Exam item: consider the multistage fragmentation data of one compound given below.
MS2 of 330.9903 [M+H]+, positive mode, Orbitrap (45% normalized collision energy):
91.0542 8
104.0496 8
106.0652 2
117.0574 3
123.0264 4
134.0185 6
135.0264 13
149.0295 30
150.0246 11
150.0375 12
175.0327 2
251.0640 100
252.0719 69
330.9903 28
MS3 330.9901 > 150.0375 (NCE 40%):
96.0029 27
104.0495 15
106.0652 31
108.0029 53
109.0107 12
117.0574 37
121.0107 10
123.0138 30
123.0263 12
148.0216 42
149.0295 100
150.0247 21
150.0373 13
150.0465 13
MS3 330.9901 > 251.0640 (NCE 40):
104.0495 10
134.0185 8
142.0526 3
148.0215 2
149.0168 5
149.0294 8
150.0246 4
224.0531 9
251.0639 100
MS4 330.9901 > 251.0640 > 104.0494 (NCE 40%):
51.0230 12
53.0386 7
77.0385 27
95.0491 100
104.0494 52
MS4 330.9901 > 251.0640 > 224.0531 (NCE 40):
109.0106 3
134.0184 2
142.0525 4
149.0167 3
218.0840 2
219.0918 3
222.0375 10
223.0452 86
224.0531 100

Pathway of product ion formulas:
C15H12BrN2S+ -(BrH)-> C15H11N2S+ -(CHN)-> C14H10NS+
What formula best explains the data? C15H11BrN2S
Please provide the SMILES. Brc1ccc(Nc2nc(-c3ccccc3)cs2)cc1
